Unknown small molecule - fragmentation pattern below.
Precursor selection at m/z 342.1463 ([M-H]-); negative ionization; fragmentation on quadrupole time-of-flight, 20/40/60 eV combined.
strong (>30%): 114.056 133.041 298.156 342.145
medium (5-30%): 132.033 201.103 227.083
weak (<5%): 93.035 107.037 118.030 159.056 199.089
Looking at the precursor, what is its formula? C18H20N3O4-
Assign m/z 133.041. C7H5N2O-
Mass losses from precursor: CO2 (carbon dioxide) to 298.156
Determine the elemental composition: C18H21N3O4
Annotation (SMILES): O=C(O)C1CCCN1C(=O)C1CCN(c2nc3ccccc3o2)CC1
